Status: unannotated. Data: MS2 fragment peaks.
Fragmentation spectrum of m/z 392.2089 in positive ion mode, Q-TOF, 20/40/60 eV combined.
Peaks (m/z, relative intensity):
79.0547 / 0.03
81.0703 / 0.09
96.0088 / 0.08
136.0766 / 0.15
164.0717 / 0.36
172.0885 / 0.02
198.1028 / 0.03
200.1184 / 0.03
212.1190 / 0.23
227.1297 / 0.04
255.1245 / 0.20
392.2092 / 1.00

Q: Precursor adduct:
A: [M+H]+
Q: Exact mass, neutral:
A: 391.2008
Q: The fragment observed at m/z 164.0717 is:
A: C9H10NO2+
Q: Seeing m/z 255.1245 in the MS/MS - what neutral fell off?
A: C8H11NO
Q: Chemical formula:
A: C22H25N5O2
Q: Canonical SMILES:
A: O=C(c1coc(C2CCCC2)n1)N1CCCC(c2n[nH]c(-c3ccccc3)n2)C1
Q: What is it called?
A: 1-(2-cyclopentyl-1,3-oxazole-4-carbonyl)-3-(5-phenyl-1H-1,2,4-triazol-3-yl)piperidine
